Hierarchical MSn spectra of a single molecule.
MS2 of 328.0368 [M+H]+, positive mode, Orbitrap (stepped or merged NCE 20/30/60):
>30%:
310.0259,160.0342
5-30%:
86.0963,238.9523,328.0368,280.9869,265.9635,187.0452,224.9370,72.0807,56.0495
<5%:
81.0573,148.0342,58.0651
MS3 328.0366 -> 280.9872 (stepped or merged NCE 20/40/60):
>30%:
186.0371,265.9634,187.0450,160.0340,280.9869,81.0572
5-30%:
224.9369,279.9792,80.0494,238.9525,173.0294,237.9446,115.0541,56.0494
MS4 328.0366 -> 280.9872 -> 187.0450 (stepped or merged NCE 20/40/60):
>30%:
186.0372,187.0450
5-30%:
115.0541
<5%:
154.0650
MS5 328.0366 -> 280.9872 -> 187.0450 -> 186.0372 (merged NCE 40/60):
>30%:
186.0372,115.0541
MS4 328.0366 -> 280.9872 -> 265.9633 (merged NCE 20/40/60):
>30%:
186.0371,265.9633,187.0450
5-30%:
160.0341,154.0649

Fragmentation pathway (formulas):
C14H19BrNOS+ -(C2H7O)-> C12H12BrNS+ -(CH3)-> C11H9BrNS+
{"formula": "C14H18BrNOS", "smiles": "CCN(CC)CC(O)c1cc2cc(Br)ccc2s1", "name": "1-(5-bromo-1-benzothien-2-yl)-2-(diethylamino)ethanol"}
